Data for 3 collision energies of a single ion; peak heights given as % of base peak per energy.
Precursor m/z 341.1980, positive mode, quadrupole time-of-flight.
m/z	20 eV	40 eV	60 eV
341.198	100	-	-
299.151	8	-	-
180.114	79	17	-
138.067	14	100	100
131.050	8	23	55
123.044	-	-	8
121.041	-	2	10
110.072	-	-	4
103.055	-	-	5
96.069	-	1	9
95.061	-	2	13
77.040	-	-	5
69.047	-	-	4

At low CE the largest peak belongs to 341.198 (C19H25N4O2+); by high CE, 138.067 (C6H8N3O+) is largest.
Ion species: [M+H]+
Assign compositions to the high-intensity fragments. 180.114 C9H14N3O+, 138.067 C6H8N3O+, 131.050 C9H7O+, 121.041 C6H5N2O+, 95.061 C5H7N2+
Formula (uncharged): C19H24N4O2
Give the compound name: 1-[(1-benzofuran-2-yl)methyl]-3-[3,5-dimethyl-1-(propan-2-yl)-1H-pyrazol-4-yl]-1-methylurea
Putative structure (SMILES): Cc1nn(C(C)C)c(C)c1NC(=O)N(C)Cc1cc2ccccc2o1
